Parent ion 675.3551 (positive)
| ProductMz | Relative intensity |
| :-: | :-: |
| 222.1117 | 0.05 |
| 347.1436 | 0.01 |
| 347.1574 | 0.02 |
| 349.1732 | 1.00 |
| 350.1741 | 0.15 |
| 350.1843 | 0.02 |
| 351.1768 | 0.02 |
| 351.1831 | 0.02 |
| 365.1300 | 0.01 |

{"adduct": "[2M+Na]+", "formula": "C16H26N2O5", "rdbe": "5", "smiles": "CCCC(=O)N1CCCC(C(=O)N2CCOCC2CC(=O)O)C1", "instrument": "Bruker timsTOF Pro 2", "collision_energy": "40 eV", "ccs": "249.6"}
